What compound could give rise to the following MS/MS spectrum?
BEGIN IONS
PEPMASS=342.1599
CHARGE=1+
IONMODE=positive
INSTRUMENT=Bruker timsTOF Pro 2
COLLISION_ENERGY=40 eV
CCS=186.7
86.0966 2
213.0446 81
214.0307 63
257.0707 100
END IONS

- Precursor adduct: [M+H]+
- Which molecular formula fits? C14H23N5O3S
- Any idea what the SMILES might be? CN1CCN(C(=O)c2cc3n(n2)CCN(C)S3(=O)=O)C(C)(C)C1
